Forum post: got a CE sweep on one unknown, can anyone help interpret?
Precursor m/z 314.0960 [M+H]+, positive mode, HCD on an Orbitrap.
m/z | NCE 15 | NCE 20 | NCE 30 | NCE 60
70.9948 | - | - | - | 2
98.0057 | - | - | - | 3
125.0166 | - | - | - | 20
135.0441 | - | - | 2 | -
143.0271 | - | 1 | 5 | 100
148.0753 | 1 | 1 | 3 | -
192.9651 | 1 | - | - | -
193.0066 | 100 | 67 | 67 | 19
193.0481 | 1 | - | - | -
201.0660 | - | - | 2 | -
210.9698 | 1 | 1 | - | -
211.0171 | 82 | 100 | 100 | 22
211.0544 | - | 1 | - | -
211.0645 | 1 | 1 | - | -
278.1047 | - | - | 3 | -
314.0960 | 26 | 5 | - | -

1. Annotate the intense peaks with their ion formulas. 193.0066 C8H5N2O2S+; 125.0166 C5H5N2S+
2. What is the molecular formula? C16H15N3O2S
3. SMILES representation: CCN(C(=O)c1cnc2scc(C)n2c1=O)c1ccccc1
